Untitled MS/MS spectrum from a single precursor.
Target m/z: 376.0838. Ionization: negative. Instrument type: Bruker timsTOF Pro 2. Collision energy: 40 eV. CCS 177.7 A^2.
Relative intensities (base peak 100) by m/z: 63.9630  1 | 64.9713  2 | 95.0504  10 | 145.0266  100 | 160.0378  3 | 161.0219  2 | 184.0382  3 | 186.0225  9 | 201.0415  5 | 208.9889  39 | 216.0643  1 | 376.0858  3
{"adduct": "[M-H]-", "formula": "C16H18F3NO4S", "groups": "methoxy, sulfonamide, benzene ring, furan, trifluoromethyl", "name": "N-[1-(5-ethylfuran-2-yl)-2-methoxyethyl]-2-(trifluoromethyl)benzene-1-sulfonamide", "smiles": "FC(F)(F)c1ccccc1S(=O)(=O)NC(COC)c1ccc(CC)o1"}
